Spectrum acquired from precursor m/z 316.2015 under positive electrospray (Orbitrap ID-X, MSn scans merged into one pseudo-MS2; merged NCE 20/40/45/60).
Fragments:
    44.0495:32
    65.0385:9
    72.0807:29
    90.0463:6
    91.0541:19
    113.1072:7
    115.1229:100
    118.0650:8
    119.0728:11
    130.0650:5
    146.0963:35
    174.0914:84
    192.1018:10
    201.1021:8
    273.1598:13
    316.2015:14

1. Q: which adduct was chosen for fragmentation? [M+H]+
2. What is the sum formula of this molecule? C18H25N3O2
3. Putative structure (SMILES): CCN1CCN(C(=O)Cc2cccc(N3CCCC3=O)c2)CC1
